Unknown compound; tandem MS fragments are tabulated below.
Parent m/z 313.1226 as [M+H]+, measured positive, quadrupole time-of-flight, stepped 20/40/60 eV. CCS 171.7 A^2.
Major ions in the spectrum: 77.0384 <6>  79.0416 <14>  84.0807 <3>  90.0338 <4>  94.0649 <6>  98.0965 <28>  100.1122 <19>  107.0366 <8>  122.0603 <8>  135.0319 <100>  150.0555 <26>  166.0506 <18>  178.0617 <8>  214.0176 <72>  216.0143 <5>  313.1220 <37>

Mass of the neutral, [M+H]+ basis: 313.1226 - 1.0073 = 312.1153 Da
Taking C14H20N2O4S from the 49 candidates at 10 ppm (+3.0 ppm error, RDBE 6).
Subformula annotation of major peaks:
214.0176 C8H8NO4S+, loss of C6H13N
150.0555 C8H8NO2+, loss of C6H13NO2S
135.0319 C7H5NO2+, loss of C7H16NO2S
122.0603 C7H8NO+, loss of C7H13NO3S
107.0366 C6H5NO+, loss of C8H16NO3S
100.1122 C6H14N+, loss of C8H7NO4S
98.0965 C6H12N+, loss of C8H9NO4S
94.0649 C6H8N+, loss of C8H13NO4S
77.0384 C6H5+, loss of C8H16N2O4S; phenyl
With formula C14H20N2O4S, the structure that explains the spectrum is C(=O)(Nc1ccc(S(=O)(=O)N2CCC(C)CC2)cc1)OC.
